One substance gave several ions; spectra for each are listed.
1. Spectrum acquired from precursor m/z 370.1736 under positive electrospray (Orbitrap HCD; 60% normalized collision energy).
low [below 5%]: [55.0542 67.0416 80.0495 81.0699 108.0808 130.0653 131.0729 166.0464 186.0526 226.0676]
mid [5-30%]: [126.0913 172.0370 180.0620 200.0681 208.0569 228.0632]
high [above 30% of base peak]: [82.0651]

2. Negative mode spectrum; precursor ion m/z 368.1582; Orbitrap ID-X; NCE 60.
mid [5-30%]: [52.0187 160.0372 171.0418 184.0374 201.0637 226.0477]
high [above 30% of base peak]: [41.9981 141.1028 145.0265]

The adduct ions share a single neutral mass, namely 369.1663 from 370.1736 as [M+H]+, 369.1655 from 368.1582 as [M-H]-.
Molecular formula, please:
C18H22F3N3O2
Identify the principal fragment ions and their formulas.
from the [M+H]+ precursor, 228.0632 C11H9F3NO+, 208.0569 C11H8F2NO+, 200.0681 C10H9F3N+, 126.0913 C7H12NO+, 82.0651 C5H8N+
Deduced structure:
O=C(CCC1CCNC1)NC1CC(=O)N(c2cccc(C(F)(F)F)c2)C1
